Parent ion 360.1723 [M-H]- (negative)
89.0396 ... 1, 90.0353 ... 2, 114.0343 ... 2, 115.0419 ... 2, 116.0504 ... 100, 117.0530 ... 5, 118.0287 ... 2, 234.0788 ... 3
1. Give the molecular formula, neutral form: C22H23N3O2
2. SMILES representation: CC1CCN(C(=O)c2ccc(NC(=O)c3cc4ccccn4c3)cc2)CC1
3. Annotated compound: N-[4-(4-methylpiperidine-1-carbonyl)phenyl]indolizine-2-carboxamide
4. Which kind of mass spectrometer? Bruker timsTOF Pro 2
5. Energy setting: 60 eV
6. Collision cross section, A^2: 204.2
